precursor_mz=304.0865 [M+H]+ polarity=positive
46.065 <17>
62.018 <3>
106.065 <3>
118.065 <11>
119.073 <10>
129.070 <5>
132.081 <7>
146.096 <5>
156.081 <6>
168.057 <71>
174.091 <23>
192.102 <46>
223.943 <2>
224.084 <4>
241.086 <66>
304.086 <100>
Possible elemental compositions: C14H19Cl2NO2 (-0.2 ppm), C13H13N5O2S (+0.8 ppm), C8H16F2N3O5P (-1.1 ppm), C12H15ClFN3O3 (+2.1 ppm), C8H14ClN9S (+3.6 ppm); 24 CHNOPSFCl formulas within 5 ppm. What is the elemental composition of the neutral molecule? C14H19Cl2NO2. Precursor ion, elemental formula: C14H20Cl2NO2+. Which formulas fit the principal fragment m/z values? 241.086 C12H16ClNO2+, 192.102 C11H14NO2+, 174.091 C11H12NO+, 168.057 C9H11ClN+, 156.081 C11H10N+, 132.081 C9H10N+, 119.073 C8H9N+, 118.065 C8H8N+. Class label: Nitrogen mustard compounds. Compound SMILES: O=C(O)CCCc1ccc(N(CCCl)CCCl)cc1. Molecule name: chlorambucil. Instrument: Orbitrap ID-X. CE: stepped or merged NCE 20/30/60.
